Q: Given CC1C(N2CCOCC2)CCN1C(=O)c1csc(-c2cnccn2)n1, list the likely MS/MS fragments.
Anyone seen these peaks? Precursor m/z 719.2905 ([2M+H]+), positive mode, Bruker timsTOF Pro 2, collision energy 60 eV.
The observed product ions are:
142.1245 6
190.0079 70
191.0034 7
273.0810 100
275.0929 4
360.1489 27
Collision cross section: 254.5
